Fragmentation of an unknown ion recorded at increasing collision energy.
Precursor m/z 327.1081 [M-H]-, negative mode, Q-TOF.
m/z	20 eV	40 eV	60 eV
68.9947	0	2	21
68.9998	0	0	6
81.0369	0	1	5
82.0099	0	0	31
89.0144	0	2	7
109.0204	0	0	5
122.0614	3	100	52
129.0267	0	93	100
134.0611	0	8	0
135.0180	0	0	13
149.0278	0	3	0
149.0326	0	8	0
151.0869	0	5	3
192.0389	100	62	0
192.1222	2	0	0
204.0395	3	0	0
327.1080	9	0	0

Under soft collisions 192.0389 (C6H5F3N3O-) leads; under hard collisions 129.0267 (C5H3F2N2-) leads.
1. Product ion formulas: 192.0389 C6H5F3N3O-; 135.0180 C4H2F3N2-; 129.0267 C5H3F2N2-; 122.0614 C7H8NO-; 68.9947 CF3-
2. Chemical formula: C14H15F3N4O2
3. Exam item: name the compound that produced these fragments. N-[(4,6-dimethyl-2-oxo-1,2-dihydropyridin-3-yl)methyl]-2-[3-(trifluoromethyl)-1H-pyrazol-1-yl]acetamide
4. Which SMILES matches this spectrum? Cc1cc(C)c(CNC(=O)Cn2ccc(C(F)(F)F)n2)c(=O)[nH]1
